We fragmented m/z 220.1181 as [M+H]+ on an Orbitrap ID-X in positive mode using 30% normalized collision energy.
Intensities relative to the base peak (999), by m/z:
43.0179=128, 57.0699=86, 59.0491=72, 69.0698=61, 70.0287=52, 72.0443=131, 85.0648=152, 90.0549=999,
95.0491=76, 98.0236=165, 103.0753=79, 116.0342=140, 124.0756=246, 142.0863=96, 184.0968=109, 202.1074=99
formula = C9H17NO5
groups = carboxylic acid; amide; alcohol
name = pantothenic acid
smiles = CC(C)(CO)C(O)C(=O)NCCC(=O)O
reported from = Caenorhabditis elegans
